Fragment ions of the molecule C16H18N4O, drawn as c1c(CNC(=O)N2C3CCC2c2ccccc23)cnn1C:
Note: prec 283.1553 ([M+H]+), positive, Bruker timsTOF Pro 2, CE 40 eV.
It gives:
high (30-100%): 95.060 [C5H7N2+], 129.070 [C10H9+], 138.067 [C6H8N3O+]
mid (5-30%): 83.060 [C4H7N2+], 118.065 [C8H8N+], 128.062 [C10H8+]
low (0-5%): 127.054 [C10H7+]
